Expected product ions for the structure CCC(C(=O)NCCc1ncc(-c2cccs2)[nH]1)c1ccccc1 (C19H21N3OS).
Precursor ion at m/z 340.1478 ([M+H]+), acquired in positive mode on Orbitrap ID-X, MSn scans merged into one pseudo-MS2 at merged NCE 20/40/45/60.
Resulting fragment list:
65.0385=4  80.0493=9  91.0541=80  97.0106=13  119.0856=16  124.0214=27  165.0482=14  177.0482=84  194.0748=39  322.1373=8  340.1475=100
